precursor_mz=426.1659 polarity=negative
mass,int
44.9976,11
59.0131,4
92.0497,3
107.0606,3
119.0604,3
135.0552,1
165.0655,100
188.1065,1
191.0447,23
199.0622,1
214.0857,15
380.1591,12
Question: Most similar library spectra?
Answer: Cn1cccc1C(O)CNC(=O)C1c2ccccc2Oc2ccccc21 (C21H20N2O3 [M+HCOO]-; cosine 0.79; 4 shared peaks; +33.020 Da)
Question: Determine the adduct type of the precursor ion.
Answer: [M+HCOO]-
Question: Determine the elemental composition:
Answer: C21H23N3O4
Question: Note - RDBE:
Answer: 12
Question: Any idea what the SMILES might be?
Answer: COc1ccc(C2C(C(=O)NCc3ccncc3)OCC(=O)N2C2CC2)cc1
Question: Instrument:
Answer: Orbitrap ID-X
Question: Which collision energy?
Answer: stepped or merged NCE 15/20/60
